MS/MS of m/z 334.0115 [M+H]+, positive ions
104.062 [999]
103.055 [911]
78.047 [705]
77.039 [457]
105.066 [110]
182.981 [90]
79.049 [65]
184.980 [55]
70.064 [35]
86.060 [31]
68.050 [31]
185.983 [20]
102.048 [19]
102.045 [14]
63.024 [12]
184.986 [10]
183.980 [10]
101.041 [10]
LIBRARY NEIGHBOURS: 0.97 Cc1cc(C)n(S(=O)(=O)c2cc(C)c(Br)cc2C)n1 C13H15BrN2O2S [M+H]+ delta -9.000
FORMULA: C12H16BrNO3S
FRAGMENTS: 182.981 C8H8Br+, 104.062 C8H8+, 103.055 C8H7+, 77.039 C6H5+, 70.064 C4H8N+
GROUPS: alcohol, sulfonamide, benzene ring, pyrrolidine, aryl bromide
SMILES: Cc1cc(S(=O)(=O)N2CCC(O)C2)c(C)cc1Br
INSTRUMENT: Bruker timsTOF Pro 2
COLLISION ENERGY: 60 eV
CCS: 163.0
